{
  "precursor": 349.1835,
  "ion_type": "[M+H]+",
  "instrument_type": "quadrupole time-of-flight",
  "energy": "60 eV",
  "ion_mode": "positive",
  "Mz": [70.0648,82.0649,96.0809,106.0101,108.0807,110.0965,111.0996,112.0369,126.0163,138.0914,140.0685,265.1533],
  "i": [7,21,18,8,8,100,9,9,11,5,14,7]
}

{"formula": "C15H23F3N4O2", "smiles": "CCN(CC(F)(F)F)C(=O)C1CCCN(C(C)c2nnc(C)o2)C1"}
